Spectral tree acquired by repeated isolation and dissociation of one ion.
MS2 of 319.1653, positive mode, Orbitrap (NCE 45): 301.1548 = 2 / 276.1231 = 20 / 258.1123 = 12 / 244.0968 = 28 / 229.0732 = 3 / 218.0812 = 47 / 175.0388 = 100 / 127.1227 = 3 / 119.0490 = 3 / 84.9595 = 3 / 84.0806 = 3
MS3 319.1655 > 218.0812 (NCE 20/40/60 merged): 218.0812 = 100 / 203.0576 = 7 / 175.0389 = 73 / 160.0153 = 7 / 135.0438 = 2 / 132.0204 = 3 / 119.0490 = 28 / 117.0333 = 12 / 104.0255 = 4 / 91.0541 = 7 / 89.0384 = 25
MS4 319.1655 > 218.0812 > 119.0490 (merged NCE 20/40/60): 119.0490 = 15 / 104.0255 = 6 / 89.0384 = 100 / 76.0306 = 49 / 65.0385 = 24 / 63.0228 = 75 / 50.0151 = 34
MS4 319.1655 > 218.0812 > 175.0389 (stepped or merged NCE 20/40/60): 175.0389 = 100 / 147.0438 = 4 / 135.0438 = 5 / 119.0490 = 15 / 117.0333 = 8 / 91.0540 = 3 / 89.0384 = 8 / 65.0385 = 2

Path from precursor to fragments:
C17H23N2O4+ -(C5H11NO)-> C12H12NO3+ -(C4H5NO2)-> C8H7O+
C17H23N2O4+ -(C5H11NO)-> C12H12NO3+ -(C2H5N)-> C10H7O3+
1. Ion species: [M+H]+
2. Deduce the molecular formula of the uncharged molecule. C17H22N2O4
3. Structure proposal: O=C(c1cc2cccc(OC)c2o1)N1CCN(CC(C)O)CC1
